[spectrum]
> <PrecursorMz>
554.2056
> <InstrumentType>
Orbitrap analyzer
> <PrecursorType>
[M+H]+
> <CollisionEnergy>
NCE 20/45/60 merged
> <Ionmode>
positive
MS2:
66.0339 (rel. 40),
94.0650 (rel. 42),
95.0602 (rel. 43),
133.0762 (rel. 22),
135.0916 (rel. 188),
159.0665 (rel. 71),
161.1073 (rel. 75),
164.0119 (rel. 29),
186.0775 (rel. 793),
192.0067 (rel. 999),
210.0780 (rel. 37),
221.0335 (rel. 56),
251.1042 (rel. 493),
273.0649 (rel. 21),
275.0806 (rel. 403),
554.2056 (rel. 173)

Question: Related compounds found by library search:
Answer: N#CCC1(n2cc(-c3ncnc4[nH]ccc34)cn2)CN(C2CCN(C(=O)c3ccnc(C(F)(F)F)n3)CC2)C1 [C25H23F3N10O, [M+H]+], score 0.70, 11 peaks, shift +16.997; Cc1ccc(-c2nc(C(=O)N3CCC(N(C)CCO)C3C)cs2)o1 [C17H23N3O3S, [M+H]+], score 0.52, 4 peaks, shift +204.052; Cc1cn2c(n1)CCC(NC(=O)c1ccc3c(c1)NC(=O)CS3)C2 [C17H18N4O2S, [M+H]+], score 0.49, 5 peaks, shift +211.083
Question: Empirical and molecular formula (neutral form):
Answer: C26H23F4N9O
Question: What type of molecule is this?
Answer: Organoheterocyclic compounds > Pyridines and derivatives > Pyridinecarboxylic acids and derivatives
Question: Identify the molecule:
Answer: Itacitinib
Question: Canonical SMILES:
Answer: N#CCC1(n2cc(-c3ncnc4[nH]ccc34)cn2)CN(C2CCN(C(=O)c3ccnc(C(F)(F)F)c3F)CC2)C1
